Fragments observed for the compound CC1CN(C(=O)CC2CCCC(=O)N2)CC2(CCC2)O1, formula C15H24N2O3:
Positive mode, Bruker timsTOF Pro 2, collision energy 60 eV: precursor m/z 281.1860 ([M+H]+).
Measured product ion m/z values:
65.0389: 3.9 = C5H5+
67.0545: 18.1 = C5H7+
68.0489: 4.9 = C4H6N+
69.0706: 2.2 = C5H9+
70.0655: 44.4 = C4H8N+
77.0383: 4.0 = C6H5+
79.0545: 5.3 = C6H7+
80.0509: 2.4 = C5H6N+
82.0646: 7.0 = C5H8N+
84.0807: 4.5 = C5H10N+
94.0642: 5.5 = C6H8N+
96.0810: 19.7 = C6H10N+
98.0603: 100.0 = C5H8NO+
114.0914: 22.5 = C6H12NO+
124.1118: 16.3 = C8H14N+
142.1233: 9.3 = C8H16NO+
